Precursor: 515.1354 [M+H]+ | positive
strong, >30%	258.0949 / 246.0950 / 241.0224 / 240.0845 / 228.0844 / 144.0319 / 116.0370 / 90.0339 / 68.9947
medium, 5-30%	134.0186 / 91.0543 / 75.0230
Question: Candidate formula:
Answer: C25H21F3N4O3S
Question: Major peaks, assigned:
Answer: 258.0949 C15H16NOS+, 246.0950 C14H16NOS+, 241.0224 C10H4F3N2O2+, 144.0319 C8H4N2O+, 68.9947 CF3+
Question: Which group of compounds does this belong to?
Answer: Organoheterocyclic compounds > Azoles > Oxadiazoles
Question: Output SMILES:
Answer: c1ccc(-c2noc(C(F)(F)F)n2)cc1C(=O)NCC1(c2nc(-c3ccccc3)cs2)CCOCC1
Question: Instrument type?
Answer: Orbitrap ID-X, MSn scans merged into one pseudo-MS2
Question: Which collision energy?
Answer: NCE 20/40/45/60 merged
